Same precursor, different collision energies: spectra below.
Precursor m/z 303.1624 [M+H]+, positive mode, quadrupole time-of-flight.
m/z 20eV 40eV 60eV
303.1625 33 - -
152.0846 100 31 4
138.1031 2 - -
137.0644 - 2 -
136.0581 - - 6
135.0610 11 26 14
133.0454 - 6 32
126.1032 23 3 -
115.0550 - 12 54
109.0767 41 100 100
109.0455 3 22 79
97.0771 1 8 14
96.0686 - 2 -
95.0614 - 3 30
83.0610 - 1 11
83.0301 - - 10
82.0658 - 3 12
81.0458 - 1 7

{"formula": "C16H19FN4O", "smiles": "c1cc(CCNC(=O)NC2CC2c2cccc(F)c2)n(C)n1"}
